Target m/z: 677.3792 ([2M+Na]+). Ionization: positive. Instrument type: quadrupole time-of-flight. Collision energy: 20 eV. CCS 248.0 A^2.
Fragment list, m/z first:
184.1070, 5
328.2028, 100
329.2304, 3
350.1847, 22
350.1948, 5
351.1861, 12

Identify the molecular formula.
C19H25N3O2
Exercise: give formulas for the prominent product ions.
350.1847 C19H25N3NaO2+, 184.1070 C8H14N3O2+
Suggested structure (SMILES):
O=C(NC(CC1CC1)c1ccccc1)N1CC(N2CCCC2=O)C1
